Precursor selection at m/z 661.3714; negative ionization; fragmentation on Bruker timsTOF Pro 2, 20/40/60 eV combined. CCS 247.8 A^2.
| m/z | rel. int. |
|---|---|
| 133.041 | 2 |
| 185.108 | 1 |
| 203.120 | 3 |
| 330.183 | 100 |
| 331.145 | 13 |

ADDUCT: [2M-H]-
NEUTRAL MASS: 331.1896
FORMULA: C18H25N3O3
RDBE: 8
SMILES: CC(C)(C)Cn1c(=O)[nH]c2cccc(C(=O)NCC3CC(O)C3)c21
